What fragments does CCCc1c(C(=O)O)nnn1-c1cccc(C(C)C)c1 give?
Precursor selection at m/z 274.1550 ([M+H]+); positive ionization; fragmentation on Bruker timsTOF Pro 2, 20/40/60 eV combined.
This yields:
strong [30-100%]: m/z 186.092, 188.144
medium [5-30%]: m/z 91.055 [C7H7+], 117.063, 119.086 [C9H11+], 129.058, 143.074, 146.097, 256.146 [C15H18N3O+], 274.156 [C15H20N3O2+]
weak [0-5%]: m/z 77.039 [C6H5+], 102.047 [C8H6+], 103.055 [C8H7+], 115.055, 157.053, 158.097
Collision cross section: 167.0
